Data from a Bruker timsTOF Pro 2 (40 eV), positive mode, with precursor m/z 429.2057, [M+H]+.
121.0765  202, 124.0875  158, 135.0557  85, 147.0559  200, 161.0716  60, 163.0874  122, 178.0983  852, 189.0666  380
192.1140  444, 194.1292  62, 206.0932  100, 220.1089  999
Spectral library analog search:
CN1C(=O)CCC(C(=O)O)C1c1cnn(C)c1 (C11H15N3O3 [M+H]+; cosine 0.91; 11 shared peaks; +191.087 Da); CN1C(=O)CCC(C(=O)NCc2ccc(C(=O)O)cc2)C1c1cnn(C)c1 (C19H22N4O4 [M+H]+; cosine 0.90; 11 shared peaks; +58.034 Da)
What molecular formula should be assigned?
C23H29ClN4O2
Deduce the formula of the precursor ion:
C23H30ClN4O2+
Main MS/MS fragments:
220.1089 C11H14N3O2+; 192.1140 C10H14N3O+; 178.0983 C9H12N3O+
Which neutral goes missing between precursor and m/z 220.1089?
C12H16ClN
Structure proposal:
CN1C(=O)CCC(C(=O)NCC2(c3cccc(Cl)c3)CCCC2)C1c1cnn(C)c1
